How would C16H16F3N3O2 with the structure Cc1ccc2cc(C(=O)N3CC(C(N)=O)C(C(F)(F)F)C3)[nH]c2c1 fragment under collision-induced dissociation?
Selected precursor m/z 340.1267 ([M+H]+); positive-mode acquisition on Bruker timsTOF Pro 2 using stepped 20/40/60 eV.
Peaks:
-----
103.055  29
130.066  19 "C6H9FNO+"
158.061  100 "C10H8NO+"
166.048  3 "C6H7F3NO+"
340.127  3 "C16H17F3N3O2+"
-----
